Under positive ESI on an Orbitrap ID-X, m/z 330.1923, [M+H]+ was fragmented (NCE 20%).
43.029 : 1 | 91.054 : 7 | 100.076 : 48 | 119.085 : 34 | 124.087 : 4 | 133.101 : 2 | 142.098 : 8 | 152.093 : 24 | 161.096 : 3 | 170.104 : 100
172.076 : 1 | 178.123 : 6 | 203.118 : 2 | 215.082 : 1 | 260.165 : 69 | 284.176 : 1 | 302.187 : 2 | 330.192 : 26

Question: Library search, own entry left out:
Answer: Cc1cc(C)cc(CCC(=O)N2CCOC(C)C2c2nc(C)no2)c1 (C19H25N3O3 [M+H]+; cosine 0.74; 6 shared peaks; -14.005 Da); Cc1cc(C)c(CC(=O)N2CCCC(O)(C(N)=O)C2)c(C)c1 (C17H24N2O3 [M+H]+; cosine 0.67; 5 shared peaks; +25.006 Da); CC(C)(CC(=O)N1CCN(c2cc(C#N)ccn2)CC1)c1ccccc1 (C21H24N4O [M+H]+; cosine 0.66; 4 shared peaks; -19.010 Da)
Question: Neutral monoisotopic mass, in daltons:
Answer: 329.1852
Question: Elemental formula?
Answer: C17H23N5O2
Question: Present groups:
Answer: amide; alcohol; benzene ring; piperidine
Question: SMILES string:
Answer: CCC(CC(=O)N1CCC(O)(c2nn[nH]n2)CC1)c1ccccc1
